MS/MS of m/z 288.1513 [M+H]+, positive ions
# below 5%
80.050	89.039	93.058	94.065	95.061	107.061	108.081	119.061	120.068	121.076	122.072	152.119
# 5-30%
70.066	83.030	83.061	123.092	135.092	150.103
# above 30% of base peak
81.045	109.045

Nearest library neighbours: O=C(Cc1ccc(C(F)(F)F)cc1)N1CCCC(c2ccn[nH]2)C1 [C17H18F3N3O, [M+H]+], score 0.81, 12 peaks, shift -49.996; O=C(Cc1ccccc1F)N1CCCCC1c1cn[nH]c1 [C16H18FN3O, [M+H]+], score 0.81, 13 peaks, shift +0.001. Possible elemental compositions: C18H22ClN (-0.2 ppm), C13H19F2N3O2 (-1.8 ppm), C16H18FN3O (+2.2 ppm), C14H23FNO2P (-3.6 ppm); 17 CHNOPSFCl formulas within 10 ppm. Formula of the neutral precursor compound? C16H18FN3O. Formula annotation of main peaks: 150.103 C8H12N3+, 135.092 C8H11N2+, 123.092 C7H11N2+, 109.045 C7H6F+, 107.061 C6H7N2+, 83.061 C4H7N2+, 81.045 C4H5N2+, 70.066 C4H8N+. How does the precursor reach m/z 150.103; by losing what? C8H7FO. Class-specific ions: 109.045 = fluorobenzyl. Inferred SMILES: O=C(Cc1cccc(F)c1)N1CCCC(c2ccn[nH]2)C1. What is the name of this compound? 2-(3-fluorophenyl)-1-[3-(1H-pyrazol-5-yl)piperidin-1-yl]ethan-1-one. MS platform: Bruker timsTOF Pro 2. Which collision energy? 60 eV. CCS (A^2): 160.7.
